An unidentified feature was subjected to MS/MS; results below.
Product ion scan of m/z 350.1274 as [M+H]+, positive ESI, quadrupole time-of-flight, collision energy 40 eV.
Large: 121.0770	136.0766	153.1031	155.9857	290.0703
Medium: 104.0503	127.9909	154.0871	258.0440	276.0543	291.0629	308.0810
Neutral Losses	C3H6 (propene) to 308.0810
Formula	C17H20ClN3O3
Smiles	COCCc1ccnc(NC(=O)c2cnc(OC(C)C)c(Cl)c2)c1
